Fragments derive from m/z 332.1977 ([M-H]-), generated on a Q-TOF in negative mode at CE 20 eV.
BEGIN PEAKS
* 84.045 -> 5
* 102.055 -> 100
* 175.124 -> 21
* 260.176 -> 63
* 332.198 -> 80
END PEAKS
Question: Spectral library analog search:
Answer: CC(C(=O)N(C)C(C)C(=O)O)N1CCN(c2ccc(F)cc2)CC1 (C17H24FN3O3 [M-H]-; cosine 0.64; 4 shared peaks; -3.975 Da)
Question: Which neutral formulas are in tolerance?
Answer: C18H27N3O3 (-0.8 ppm), C14H23N9O (+7.3 ppm), C16H24FN7 (-8.2 ppm); 17 CHNOPSFCl formulas within 10 ppm
Question: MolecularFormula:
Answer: C18H27N3O3
Question: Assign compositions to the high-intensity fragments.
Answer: 260.176 C15H22N3O-; 175.124 C11H15N2-; 102.055 C4H8NO2-
Question: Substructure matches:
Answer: carboxylic acid, amide, tertiary amine, aniline nitrogen, benzene ring, piperazine
Question: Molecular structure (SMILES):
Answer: Cc1cccc(N2CCN(CCC(=O)N(C)CCC(=O)O)CC2)c1
